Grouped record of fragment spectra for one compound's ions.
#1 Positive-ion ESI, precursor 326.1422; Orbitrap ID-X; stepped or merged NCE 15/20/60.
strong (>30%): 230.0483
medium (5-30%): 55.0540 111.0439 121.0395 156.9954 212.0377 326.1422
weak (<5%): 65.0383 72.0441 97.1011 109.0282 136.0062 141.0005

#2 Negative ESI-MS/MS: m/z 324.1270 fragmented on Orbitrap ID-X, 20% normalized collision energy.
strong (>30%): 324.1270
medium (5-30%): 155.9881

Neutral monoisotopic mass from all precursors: 325.1349 from 326.1422 as [M+H]+, 325.1343 from 324.1270 as [M-H]-.
Chemical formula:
C16H23NO4S
Product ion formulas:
from the [M-H]- precursor, 155.9881 C6H4O3S-
Compound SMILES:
C(=O)(CS(=O)(=O)c1ccc(O)cc1)N(C)C1CCC(C)CC1
